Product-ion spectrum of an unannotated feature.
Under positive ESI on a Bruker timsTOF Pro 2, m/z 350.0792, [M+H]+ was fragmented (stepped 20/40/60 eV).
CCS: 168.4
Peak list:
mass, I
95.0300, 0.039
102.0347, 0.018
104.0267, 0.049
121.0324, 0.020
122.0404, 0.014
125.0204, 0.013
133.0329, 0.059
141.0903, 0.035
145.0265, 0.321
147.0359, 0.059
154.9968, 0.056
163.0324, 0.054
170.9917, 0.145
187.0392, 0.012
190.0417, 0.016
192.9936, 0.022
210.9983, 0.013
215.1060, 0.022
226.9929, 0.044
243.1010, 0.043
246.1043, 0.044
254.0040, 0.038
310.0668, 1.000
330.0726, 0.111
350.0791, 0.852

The [M+H]+ assignment implies a neutral mass of 350.0792 - 1.0073 = 349.0719 Da.
For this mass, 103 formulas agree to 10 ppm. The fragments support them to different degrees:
C10H15F4N3O4S 0.0 ppm, 96%
C15H18ClF2NO2S +1.3 ppm, 99%
C14H18F2NO3PS +1.8 ppm, 100%
C13H17F2N3O2S2 -3.2 ppm, 100%
C13H14F3N3O3S +3.2 ppm, 100%
Peak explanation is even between C13H14F3N3O3S and C13H17F2N3O2S2. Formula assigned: C13H14F3N3O3S (+3.2 ppm, RDBE 7).
Diagnostic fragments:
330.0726 C13H14F2N3O3S+, loss of hydrogen fluoride (FH)
310.0668 C13H13FN3O3S+, loss of F2H2
254.0040 C9H5FN3O3S+, loss of C4H10F2
145.0265 C7H4F3+, loss of C6H11N3O3S
Annotated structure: N-(5-tert-butyl-1,2,4-oxadiazol-3-yl)-2-(trifluoromethyl)benzene-1-sulfonamide (C13H14F3N3O3S), CC(C)(C)c1nc(NS(=O)(=O)c2ccccc2C(F)(F)F)no1
